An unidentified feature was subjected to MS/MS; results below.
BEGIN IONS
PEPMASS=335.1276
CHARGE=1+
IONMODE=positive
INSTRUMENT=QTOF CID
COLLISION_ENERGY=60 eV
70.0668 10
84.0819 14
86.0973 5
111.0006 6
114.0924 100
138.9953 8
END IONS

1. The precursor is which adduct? [M+H]+
2. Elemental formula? C16H19ClN4O2
3. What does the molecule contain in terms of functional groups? amide, tertiary amine, benzene ring, morpholine, pyrazole, aryl chloride
4. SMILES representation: O=C(Nc1cnn(CCN2CCOCC2)c1)c1ccccc1Cl
5. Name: 2-chloro-N-{1-[2-(morpholin-4-yl)ethyl]-1H-pyrazol-4-yl}benzamide
